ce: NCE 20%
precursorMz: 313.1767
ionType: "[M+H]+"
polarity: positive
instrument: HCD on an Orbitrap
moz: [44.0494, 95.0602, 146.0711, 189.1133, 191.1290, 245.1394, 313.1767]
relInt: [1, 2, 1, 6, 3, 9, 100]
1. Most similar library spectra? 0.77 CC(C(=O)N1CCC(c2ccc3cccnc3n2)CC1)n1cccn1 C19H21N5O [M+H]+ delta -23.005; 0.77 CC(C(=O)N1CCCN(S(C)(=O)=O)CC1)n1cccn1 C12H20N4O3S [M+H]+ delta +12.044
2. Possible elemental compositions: C16H20N6O (-1.4 ppm), C18H23F3O (-2.2 ppm), C13H29O6P (-2.4 ppm), C11H20F4N6 (+2.8 ppm), C13H29FN2OS2 (-3.6 ppm); 14 CHNOPSFCl formulas within 5 ppm
3. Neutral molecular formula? C16H20N6O
4. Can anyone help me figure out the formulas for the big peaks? 245.1394 C13H17N4O+, 191.1290 C10H15N4+, 189.1133 C10H13N4+
5. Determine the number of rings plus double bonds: 10
6. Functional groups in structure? amide, pyrrolidine, pyrazole, pyrimidine
7. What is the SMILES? CC(C(=O)N1CC2CN(c3ncccn3)CC2C1)n1cccn1
